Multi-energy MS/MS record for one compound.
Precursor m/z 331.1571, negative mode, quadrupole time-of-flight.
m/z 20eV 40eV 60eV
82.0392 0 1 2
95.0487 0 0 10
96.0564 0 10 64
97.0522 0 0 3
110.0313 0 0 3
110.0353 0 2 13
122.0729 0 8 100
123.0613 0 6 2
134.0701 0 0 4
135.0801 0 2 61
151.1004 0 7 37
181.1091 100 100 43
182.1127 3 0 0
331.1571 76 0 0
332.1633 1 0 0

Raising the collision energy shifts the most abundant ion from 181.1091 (C8H13N4O-) to 122.0729 (C6H8N3-).
Adduct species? [M-H]-. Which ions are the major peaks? 181.1091 C8H13N4O-; 135.0801 C9H11O-; 122.0729 C6H8N3-; 110.0353 C4H4N3O-; 96.0564 C4H6N3-; 95.0487 C6H7O-. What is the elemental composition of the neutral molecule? C17H21FN4O2. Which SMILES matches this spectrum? Cc1ccc(F)c(CC(=O)NCC2CCOC2c2nnc(C)[nH]2)c1.
